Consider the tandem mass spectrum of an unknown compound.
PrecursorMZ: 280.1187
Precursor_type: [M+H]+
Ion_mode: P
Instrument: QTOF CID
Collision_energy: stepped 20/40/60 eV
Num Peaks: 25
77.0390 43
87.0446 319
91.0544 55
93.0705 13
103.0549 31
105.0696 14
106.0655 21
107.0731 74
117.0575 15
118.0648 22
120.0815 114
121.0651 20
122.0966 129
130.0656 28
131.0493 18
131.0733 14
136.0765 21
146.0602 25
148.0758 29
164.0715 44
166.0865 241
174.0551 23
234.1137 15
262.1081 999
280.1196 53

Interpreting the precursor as [M+H]+ gives M = 280.1187 - 1.0073, i.e. 279.1114 Da.
Q: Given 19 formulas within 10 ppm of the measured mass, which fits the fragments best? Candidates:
C14H17NO5 +2.7 ppm, 89%
C12H19F2NO2S +3.5 ppm, 83%
C9H18ClN5O3 +5.8 ppm, 72%
C8H18N5O4P +6.4 ppm, 90%
Rather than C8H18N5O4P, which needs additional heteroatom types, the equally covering C14H17NO5 is selected (+2.7 ppm, RDBE 7).
Assign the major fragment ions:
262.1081 C14H16NO4+, loss of water (H2O)
166.0865 C9H12NO2+, loss of C5H6O3
122.0966 C8H12N+, loss of C6H6O5
120.0815 C8H10N+, loss of C6H8O5
107.0731 C7H9N+, loss of C7H9O5
91.0544 C7H7+, loss of C7H11NO5
87.0446 C4H7O2+, loss of C10H11NO3
Fragmentation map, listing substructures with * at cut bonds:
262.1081 *C(=O)c1cc(NC(=O)C2COCCO2)c(C)cc1C
166.0865 *Nc1cc(C(=O)O)c(C)cc1C
122.0966 *Nc1cc(*)c(C)cc1C
120.0815 *Nc1cc(*)c(C)cc1C
The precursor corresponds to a C14H17NO5 species with structure Cc1cc(C)c(C(=O)O)cc1NC(=O)C1COCCO1.
